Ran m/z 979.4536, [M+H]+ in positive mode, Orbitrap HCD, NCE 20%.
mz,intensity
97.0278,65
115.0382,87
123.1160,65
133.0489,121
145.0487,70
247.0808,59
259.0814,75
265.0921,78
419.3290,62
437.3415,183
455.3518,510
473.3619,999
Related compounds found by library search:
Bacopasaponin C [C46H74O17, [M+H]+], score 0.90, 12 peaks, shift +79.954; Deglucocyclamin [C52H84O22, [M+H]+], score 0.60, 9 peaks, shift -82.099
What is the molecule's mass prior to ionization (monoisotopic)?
978.4494
Which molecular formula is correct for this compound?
C46H74O20S
To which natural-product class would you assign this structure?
Terpenoids / Triterpenoids
Substructure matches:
alcohol; sulfate ester; glycoside; steroid-type tetracycle
Q: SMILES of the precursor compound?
C1(O)C(OC2C(O)COC(OC3CCC4(C)C(CCC5(C)C4CCC4C6C7(CC45CO7)OCC(C=C(C)C)C6(C)O)C3(C)C)C2OC2OC(CO)C(O)C2O)OC(COS(=O)(=O)O)C(O)C1O
Which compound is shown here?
Bacopaside I
Where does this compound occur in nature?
Bacopa monnieri, Bacopa crenata
